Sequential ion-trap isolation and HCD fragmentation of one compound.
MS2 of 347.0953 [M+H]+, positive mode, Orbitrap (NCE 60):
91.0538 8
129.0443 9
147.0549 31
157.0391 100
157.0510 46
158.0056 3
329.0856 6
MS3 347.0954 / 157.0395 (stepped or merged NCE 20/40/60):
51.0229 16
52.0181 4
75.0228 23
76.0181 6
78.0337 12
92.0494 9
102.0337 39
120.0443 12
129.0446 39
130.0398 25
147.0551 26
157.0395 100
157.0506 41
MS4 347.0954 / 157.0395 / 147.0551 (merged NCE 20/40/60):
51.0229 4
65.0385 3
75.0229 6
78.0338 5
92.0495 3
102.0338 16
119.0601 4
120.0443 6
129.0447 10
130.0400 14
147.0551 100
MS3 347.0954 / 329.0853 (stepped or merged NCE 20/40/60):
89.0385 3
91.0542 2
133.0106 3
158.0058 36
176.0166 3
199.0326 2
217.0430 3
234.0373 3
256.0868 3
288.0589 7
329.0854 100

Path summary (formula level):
C19H15N4OS+, minus C10H10N2S gives C9H5N2O+
C19H15N4OS+, minus H2O gives C19H13N4S+
Formula: C19H14N4OS
Smiles: Cc1nc(-c2ccccc2NC(=O)c2ccc3nccnc3c2)cs1
